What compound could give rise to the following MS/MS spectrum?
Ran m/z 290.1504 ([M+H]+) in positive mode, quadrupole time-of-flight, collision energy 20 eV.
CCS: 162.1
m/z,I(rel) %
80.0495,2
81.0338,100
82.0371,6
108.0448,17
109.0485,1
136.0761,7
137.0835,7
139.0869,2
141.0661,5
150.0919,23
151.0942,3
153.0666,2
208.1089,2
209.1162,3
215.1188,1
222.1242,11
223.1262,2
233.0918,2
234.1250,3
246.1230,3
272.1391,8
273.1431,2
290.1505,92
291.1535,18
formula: C15H19N3O3
smiles: Cn1c(CN(Cc2ccco2)C2CC2)cc(=O)n(C)c1=O
name: 6-({cyclopropyl[(furan-2-yl)methyl]amino}methyl)-1,3-dimethyl-1,2,3,4-tetrahydropyrimidine-2,4-dione
